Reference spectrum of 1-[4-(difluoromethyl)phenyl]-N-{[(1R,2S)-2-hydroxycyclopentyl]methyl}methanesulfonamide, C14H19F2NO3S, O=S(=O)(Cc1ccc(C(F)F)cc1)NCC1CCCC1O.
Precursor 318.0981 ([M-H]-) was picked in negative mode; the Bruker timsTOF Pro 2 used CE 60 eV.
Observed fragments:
63.963 197
64.971 150
77.966 37
78.974 999
81.035 66
83.051 36
91.981 73
92.051 30
101.040 226
102.002 79
116.050 163
117.033 37
118.066 21
121.046 126
136.057 425
137.040 45
CCS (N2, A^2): 172.4
